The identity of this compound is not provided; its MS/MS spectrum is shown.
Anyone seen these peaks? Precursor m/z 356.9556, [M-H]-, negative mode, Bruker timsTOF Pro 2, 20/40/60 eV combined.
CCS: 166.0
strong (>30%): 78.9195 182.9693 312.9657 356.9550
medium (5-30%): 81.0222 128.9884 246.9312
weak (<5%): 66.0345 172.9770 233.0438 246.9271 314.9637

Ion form [M-H]-; neutral M computed as 356.9556 + 1.0073 = 357.9629.
The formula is C12H11BrN2O4S (+1.6 ppm, RDBE 8).
Going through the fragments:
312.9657 C11H10BrN2O2S-, loss of carbon dioxide (CO2)
246.9312 C7H6BrNO2S-, loss of C5H4NO2
182.9693 C7H6BrN-, loss of C5H4NO4S
128.9884 C4H3NO2S-, loss of C8H7BrNO2
81.0222 C4H3NO-, loss of C8H7BrNO3S
78.9195 Br-, loss of C12H10N2O4S; bromide
Substructures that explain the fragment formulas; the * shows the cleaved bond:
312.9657 *c1cc(S(=O)(=O)Nc2ccc(C)cc2Br)c[nH]1
246.9312 *S(=O)(=O)Nc1ccc(C)cc1Br
182.9693 *Nc1ccc(C)cc1Br
128.9884 *c1cc(S(*)(=O)=O)c[nH]1
Answer: C12H11BrN2O4S, Cc1ccc(NS(=O)(=O)c2c[nH]c(C(=O)O)c2)c(Br)c1
